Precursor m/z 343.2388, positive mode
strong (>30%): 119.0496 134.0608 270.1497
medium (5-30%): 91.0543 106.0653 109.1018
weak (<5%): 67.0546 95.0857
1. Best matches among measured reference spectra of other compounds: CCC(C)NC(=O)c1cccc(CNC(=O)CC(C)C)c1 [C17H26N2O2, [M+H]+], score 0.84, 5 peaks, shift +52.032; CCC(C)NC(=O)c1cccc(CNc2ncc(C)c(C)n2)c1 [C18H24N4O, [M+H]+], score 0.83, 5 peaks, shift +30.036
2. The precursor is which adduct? [M+H]+
3. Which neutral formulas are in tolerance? C12H32FN6O2P (+2.0 ppm), C21H30N2O2 (+2.3 ppm), C18H34ClF3 (+4.1 ppm), C16H31ClN6 (+4.8 ppm), C16H28F2N6 (-8.3 ppm); 21 CHNOPSFCl formulas within 10 ppm
4. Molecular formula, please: C21H30N2O2
5. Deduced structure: CCC(C)NC(=O)c1cccc(CNC(=O)CC2CC3CCC2C3)c1
6. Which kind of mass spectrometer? Bruker timsTOF Pro 2
7. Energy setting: 40 eV
8. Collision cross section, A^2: 189.5
